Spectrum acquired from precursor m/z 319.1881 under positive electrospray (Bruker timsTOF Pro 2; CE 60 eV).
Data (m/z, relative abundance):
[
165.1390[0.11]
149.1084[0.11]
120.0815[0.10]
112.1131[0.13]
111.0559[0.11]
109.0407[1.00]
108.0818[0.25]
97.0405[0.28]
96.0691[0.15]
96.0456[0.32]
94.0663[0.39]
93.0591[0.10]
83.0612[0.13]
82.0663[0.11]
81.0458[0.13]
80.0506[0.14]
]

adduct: [M+H]+
formula: C15H22N6O2
smiles: C1CN(C(=O)c2nnn(Cc3nnc(C)o3)c2C)C(C)CC1C
